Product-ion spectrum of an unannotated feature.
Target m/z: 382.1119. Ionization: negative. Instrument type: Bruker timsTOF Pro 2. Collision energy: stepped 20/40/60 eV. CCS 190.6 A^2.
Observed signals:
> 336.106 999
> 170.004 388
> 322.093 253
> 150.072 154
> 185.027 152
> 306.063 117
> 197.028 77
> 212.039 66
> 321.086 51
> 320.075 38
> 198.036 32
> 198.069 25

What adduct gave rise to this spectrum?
[M+HCOO]-
Mass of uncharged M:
337.1148
What's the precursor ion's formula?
C18H21FNO5S-
Peak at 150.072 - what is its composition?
C9H9FN-
Which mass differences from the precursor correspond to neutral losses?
CH2O2 (formic acid from the adduct) to 336.106
Formula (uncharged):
C17H20FNO3S
Identify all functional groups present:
methoxy; aniline nitrogen; benzene ring; aryl fluoride
What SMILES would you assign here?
COc1cc(C(C)Nc2ccc(C)c(F)c2)ccc1S(C)(=O)=O
